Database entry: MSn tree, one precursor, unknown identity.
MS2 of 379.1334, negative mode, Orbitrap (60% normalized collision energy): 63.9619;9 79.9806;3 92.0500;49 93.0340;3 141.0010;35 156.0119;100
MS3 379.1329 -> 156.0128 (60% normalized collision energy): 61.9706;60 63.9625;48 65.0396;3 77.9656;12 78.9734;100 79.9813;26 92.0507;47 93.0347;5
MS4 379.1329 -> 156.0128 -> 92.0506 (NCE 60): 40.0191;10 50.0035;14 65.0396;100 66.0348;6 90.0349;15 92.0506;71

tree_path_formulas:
C18H23N2O5S- -(C12H17NO3)-> C6H6NO2S- -(O2S)-> C6H6N-
1. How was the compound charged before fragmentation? [M-H]-
2. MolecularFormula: C18H24N2O5S
3. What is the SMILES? C=CCC(C)NC(=O)C1CCN(S(=O)(=O)c2ccc(C(=O)O)cc2)CC1
